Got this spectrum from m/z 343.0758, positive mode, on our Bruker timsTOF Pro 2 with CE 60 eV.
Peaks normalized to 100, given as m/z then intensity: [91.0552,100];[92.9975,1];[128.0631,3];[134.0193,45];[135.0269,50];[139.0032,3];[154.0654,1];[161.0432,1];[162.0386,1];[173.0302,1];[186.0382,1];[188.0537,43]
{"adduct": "[M+H]+", "neutral_mass": "342.0674", "precursor_ion": "C17H15N2O4S+", "fragments": "188.0537 C11H10NS+", "formula": "C17H14N2O4S", "rdbe": "12", "groups": "carboxylic acid; amide; benzene ring; furan; thiazole", "smiles": "CC(NC(=O)c1cc(C(=O)O)co1)c1nc(-c2ccccc2)cs1", "name": "5-{[1-(4-phenyl-1,3-thiazol-2-yl)ethyl]carbamoyl}furan-3-carboxylic acid"}
